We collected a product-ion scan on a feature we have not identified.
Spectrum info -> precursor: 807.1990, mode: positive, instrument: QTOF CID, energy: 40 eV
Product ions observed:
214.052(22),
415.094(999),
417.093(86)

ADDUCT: [2M+Na]+
FORMULA: C18H20N2O6S
SMILES: COC(=O)c1ccc(NC(=O)CN(C)S(=O)(=O)c2ccc(OC)cc2)cc1
